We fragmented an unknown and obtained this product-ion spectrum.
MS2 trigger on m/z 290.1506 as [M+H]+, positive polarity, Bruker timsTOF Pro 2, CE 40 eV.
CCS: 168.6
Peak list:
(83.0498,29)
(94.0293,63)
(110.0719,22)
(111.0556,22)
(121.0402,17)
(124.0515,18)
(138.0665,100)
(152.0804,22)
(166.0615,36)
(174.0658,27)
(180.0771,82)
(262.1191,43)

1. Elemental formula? C15H19N3O3
2. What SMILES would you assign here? CCOc1cc(N2CCOC(c3ccc(C)o3)C2)ncn1
3. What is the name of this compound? 4-(6-ethoxypyrimidin-4-yl)-2-(5-methylfuran-2-yl)morpholine
